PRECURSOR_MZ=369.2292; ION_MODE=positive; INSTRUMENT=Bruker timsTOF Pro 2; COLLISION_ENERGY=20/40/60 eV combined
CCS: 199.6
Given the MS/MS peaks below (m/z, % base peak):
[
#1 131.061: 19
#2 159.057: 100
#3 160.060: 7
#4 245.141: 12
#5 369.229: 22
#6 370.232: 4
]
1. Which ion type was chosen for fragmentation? [M+H]+
2. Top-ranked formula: C21H28N4O2
3. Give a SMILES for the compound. n1cn(C)c2ccc(C(=O)N3CCN(C(=O)CC4CCCCC4)CC3)cc12
